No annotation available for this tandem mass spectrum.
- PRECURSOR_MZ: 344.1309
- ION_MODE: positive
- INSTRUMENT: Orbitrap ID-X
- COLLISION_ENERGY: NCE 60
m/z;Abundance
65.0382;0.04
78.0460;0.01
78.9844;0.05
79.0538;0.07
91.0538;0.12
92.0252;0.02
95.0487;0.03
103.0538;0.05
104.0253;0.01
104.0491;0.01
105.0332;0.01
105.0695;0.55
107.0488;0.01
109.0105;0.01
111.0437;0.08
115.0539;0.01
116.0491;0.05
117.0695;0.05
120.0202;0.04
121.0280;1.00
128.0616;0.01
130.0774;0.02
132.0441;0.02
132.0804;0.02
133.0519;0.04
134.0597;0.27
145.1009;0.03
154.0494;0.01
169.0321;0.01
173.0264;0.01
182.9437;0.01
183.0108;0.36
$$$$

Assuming [M+H]+, subtracting the adduct gives 344.1309 - 1.0073 = 343.1236 Da for the neutral.
Mass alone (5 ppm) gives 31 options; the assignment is C19H21NO3S, error -1.7 ppm, RDBE 10.
Sub-formulas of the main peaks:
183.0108 C8H7O3S+, loss of C11H15N
134.0597 C8H8NO+, loss of C11H14O2S
117.0695 C9H9+, loss of C10H13NO3S
116.0491 C8H6N+, loss of C11H16O3S
91.0538 C7H7+, loss of C12H15NO3S; benzyl/tropylium
79.0538 C6H7+, loss of C13H15NO3S
78.9844 CH3O2S+, loss of C18H19NO
Here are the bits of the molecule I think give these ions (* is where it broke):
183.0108 *C(=O)c1ccc(S(C)(=O)=O)cc1
91.0538 *C(*)c1ccccc1
79.0538 *c1ccccc1
78.9844 *S(C)(=O)=O
Taken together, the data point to CC1(C)CN(C(=O)c2ccc(S(C)(=O)=O)cc2)C1c1ccccc1 (C19H21NO3S).
